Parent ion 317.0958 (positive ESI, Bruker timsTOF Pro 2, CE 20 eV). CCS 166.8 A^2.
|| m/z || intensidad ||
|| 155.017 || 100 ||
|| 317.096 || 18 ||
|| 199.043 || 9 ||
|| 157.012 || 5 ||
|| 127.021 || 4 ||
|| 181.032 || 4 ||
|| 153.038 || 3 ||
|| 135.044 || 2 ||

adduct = [M+H]+
formula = C16H16N2O3S
fragments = 199.043 C9H11O3S+; 155.017 C7H7O2S+; 127.021 C6H7OS+
smiles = CCOc1ccc(C)cc1S(=O)(=O)n1cnc2ccccc21
